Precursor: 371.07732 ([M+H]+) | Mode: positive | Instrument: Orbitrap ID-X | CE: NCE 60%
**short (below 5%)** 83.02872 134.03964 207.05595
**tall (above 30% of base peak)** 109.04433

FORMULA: C18H12F2N4OS
SMILES: c1(CSc2n[nH]c(=O)c3cc(-c4ccc(F)cc4)nn23)cccc(F)c1
